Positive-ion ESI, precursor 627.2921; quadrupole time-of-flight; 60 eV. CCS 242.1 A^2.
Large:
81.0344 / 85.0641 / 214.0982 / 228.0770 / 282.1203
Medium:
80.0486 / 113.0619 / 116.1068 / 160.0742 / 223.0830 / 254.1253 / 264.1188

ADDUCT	[2M+H]+
FORMULA	C17H19N3O3
PRECURSOR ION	C34H39N6O6+
GROUPS	lactam, methoxy, benzene ring
SMILES	C1(C(OC)c2nc(-c3cccc(N4CCCC4=O)c3)no2)CC1
NAME	1-(3-{5-[cyclopropyl(methoxy)methyl]-1,2,4-oxadiazol-3-yl}phenyl)pyrrolidin-2-one
